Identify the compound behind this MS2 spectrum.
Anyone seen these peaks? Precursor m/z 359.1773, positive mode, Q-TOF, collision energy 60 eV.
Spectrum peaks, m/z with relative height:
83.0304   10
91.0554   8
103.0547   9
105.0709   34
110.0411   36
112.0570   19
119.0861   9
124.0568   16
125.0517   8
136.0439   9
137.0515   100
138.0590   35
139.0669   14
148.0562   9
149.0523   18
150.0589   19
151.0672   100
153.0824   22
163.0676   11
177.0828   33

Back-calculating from [M+H]+, 359.1773 - 1.0073 yields a neutral mass of 358.1700 Da.
Formula: C20H23FN2O3, +2.1 ppm, RDBE 10 (one of 66 candidates at 10 ppm).
The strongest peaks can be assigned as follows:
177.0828 C10H10FN2+, loss of C10H14O3
151.0672 C8H8FN2+, loss of C12H16O3
138.0590 C7H7FN2+, loss of C13H17O3
137.0515 C7H6FN2+, loss of C13H18O3
110.0411 C6H5FN+, loss of C14H19NO3
Matched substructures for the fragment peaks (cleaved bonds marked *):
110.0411 *Nc1cc(F)ccc1*
All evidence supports C20H23FN2O3 with the connectivity Cc1ccc(OCC(O)CN2CCC(=O)Nc3cc(F)ccc32)c(C)c1.
Stereochemical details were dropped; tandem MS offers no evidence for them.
